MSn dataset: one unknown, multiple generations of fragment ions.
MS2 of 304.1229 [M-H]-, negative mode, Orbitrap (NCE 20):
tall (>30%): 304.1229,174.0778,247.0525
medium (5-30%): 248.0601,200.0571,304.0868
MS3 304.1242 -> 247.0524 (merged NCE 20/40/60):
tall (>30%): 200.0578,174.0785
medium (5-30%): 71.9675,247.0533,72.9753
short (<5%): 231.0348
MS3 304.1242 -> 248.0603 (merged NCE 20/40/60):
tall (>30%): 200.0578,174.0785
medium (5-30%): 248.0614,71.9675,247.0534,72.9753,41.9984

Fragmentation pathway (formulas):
C14H18N5OS- -(C4H9)-> C10H9N5OS-
C14H18N5OS- -(C4H8)-> C10H10N5OS-
Formula	C14H19N5OS
Smiles	Cc1cccc(-c2nc(NC(=O)CSC(C)(C)C)n[nH]2)n1
